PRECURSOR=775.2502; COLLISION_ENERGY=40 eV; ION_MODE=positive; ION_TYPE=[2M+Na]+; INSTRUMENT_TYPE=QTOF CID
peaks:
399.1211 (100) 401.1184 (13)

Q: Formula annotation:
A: C18H21ClN4O3
